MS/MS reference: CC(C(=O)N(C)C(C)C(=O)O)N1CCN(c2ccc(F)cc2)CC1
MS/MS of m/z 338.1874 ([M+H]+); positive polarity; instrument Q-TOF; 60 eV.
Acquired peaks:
Low abundance, up to 5%: 70.065 [C4H8N+] / 124.056 [C7H7FN+] / 149.064 [C9H8FN+] / 162.071 [C10H9FN+] / 191.098 [C11H12FN2+] / 207.130 [C12H16FN2+]
Less abundant, 5 to 30%: 95.029 [C6H4F+] / 109.045 [C7H6F+] / 135.048 [C8H6FN+] / 136.056 [C8H7FN+] / 138.072 [C8H9FN+] / 148.056 [C9H7FN+] / 163.068 [C9H8FN2+] / 164.087 [C10H11FN+] / 177.083 [C10H10FN2+] / 192.106 [C11H13FN2+]
Abundant, over 30%: 84.081 [C5H10N+] / 122.041 [C7H5FN+] / 150.072 [C9H9FN+] / 178.091 [C10H11FN2+]
